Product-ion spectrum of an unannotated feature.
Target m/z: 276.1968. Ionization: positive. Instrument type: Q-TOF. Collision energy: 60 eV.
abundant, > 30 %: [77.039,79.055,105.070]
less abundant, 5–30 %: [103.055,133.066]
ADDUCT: [M+H]+
FORMULA: C17H25NO2
SMILES: CCCC1(O)CCN(C(=O)c2c(C)cccc2C)CC1
NAME: 1-(2,6-dimethylbenzoyl)-4-propylpiperidin-4-ol
